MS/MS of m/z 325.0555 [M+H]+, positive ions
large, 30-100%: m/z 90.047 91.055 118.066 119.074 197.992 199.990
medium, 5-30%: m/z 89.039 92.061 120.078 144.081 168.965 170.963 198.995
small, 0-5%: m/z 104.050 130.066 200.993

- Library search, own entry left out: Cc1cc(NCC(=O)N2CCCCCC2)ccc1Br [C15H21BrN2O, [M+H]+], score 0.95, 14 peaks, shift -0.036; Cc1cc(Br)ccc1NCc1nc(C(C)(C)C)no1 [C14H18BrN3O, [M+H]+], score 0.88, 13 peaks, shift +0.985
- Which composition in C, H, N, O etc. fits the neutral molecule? C14H17BrN2O2
- Main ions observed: 197.992 C8H9BrN+; 168.965 C7H6Br+; 144.081 C10H10N+; 119.074 C8H9N+; 118.066 C8H8N+; 91.055 C7H7+; 90.047 C7H6+; 89.039 C7H5+
- Can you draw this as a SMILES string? CCNC(=O)C1CC(=O)N(c2ccc(Br)c(C)c2)C1
- Which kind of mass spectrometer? Bruker timsTOF Pro 2
- Collision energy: 60 eV
- Collision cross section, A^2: 169.9
